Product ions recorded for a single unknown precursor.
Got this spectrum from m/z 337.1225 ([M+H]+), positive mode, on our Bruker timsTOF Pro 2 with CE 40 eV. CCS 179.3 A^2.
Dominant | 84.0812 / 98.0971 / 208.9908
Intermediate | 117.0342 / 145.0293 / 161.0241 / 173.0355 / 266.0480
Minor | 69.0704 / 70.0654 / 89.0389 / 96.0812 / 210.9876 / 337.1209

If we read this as [M+H]+, the neutral should be 337.1225 - 1.0073 = 336.1152 Da.
Of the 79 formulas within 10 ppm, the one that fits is C16H20N2O4S (+2.5 ppm, RDBE 8).
Interpreting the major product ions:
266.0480 C12H12NO4S+, loss of pyrrolidine (C4H9N)
208.9908 C9H5O4S+, loss of C7H16N2
145.0293 C9H5O2+, loss of C7H16N2O2S
117.0342 C8H5O+, loss of C8H16N2O3S
98.0971 C6H12N+, loss of C10H9NO4S
84.0812 C5H10N+, loss of C11H11NO4S
Q: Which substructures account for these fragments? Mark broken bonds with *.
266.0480 *CCN(C)S(=O)(=O)c1ccc2oc(=O)ccc2c1
208.9908 *S(=O)(=O)c1ccc2oc(=O)ccc2c1
145.0293 *c1ccc2oc(=O)ccc2c1
98.0971 *CCN1CCCC1
Solution: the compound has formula C16H20N2O4S and SMILES CN(CCN1CCCC1)S(=O)(=O)c1ccc2oc(=O)ccc2c1.
